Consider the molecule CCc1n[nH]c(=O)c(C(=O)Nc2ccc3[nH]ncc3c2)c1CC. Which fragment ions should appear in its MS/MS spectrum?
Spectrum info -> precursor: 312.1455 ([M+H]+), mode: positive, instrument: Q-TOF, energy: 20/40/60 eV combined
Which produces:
77.0388:8 80.0497:10 107.0610:18 117.0455:7 134.0721:93 179.0822:56 294.1353:23 312.1460:100
